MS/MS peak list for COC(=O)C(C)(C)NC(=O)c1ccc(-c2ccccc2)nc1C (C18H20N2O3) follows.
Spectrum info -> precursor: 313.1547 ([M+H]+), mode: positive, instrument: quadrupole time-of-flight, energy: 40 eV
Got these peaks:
strong (>30%): 168.081 [C12H10N+] 196.076 [C13H10NO+]
medium (5-30%): 253.134 [C16H17N2O+]
weak (<5%): 141.070 167.074 [C12H9N+] 213.103 [C13H13N2O+]
